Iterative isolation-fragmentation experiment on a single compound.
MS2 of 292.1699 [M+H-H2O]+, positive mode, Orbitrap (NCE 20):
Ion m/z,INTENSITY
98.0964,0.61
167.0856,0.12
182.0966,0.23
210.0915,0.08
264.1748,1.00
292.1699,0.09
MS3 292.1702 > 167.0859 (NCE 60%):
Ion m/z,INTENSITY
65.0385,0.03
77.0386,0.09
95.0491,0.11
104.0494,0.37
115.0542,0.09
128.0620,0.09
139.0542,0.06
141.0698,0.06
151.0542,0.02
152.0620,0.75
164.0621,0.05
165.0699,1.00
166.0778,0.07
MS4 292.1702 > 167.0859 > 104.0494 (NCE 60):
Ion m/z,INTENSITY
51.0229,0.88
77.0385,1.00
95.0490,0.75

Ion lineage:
C20H22NO+ -(C7H11NO)-> C13H11+
Q: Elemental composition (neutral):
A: C20H23NO2
Q: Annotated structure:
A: O=C(NC1CCCCC1)C(O)(c1ccccc1)c1ccccc1
Q: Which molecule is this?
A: Benzenamine, N-cyclohexyl-alpha-hydroxy-alpha-phenyl-
